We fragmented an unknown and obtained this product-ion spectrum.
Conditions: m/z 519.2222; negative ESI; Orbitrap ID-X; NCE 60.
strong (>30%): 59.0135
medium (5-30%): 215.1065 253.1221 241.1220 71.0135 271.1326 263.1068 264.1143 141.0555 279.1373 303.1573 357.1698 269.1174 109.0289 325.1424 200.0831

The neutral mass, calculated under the [M-H]- assumption, is 519.2222 + 1.0073 = 520.2295 Da.
5 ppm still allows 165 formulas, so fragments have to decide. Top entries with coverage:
C28H37FO6S 0.0 ppm, 100%
C24H28N10O4 0.0 ppm, 100%
C24H36N6O3S2 +0.9 ppm, 100%
C27H36O10 -2.6 ppm, 100%
Fragment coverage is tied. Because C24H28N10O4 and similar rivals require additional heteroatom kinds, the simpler C27H36O10 is chosen (-2.6 ppm; RDBE 10).
Fragment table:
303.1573 C18H23O4-, loss of C9H12O6
271.1326 C17H19O3-, loss of C10H16O7
264.1143 C18H16O2-, loss of C9H19O8
253.1221 C17H17O2-, loss of C10H18O8
241.1220 C16H17O2-, loss of C11H18O8
215.1065 C14H15O2-, loss of C13H20O8
141.0555 C7H9O3-, loss of C20H26O7
71.0135 C3H3O2-, loss of C24H32O8
59.0135 C2H3O2-, loss of C25H32O8; acetate or sugar cross-ring ion
Which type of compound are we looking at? Lipids and lipid-like molecules > Steroids and steroid derivatives > Hydroxysteroids
The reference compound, COC(=O)C1(C)C(OC(C)=O)CC(OC(C)=O)C2(C)c3c(O)cc(C(C)C)cc3C(O)C(OC(C)=O)C12, has the formula C27H36O10.
